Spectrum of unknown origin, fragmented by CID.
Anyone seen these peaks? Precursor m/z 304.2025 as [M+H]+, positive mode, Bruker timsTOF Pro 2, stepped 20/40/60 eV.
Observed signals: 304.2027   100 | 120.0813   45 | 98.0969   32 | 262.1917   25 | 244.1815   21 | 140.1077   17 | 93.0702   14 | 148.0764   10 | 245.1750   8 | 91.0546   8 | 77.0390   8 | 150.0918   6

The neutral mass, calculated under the [M+H]+ assumption, is 304.2025 - 1.0073 = 303.1952 Da.
Candidate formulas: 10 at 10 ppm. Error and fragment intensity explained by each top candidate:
C10H25N9S -0.5 ppm, 55%
C17H25N3O2 +1.8 ppm, 96%
C10H22FN9O +6.9 ppm, 91%
C15H24F3N3 +9.9 ppm, 68%
Selected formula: C17H25N3O2 (error +1.8 ppm, RDBE 7).
Going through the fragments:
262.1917 C15H24N3O+, loss of ketene (C2H2O)
244.1815 C15H22N3+, loss of C2H4O2
148.0764 C9H10NO+, loss of C8H16N2O
140.1077 C8H14NO+, loss of C9H12N2O
120.0813 C8H10N+, loss of C9H16N2O2
98.0969 C6H12N+, loss of C11H14N2O2
91.0546 C7H7+, loss of C10H19N3O2
Substructures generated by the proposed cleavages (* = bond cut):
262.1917 *N1CCCC(CNC(=O)c2ccc(C(C)C)cn2)C1
148.0764 *C(=O)c1ccc(C(C)C)cn1
140.1077 *CC1CCCN(C(C)=O)C1
120.0813 *c1ccc(C(C)C)cn1
These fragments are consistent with N-[(1-acetylpiperidin-3-yl)methyl]-5-(propan-2-yl)pyridine-2-carboxamide, C17H25N3O2 (CC(=O)N1CCCC(CNC(=O)c2ccc(C(C)C)cn2)C1).
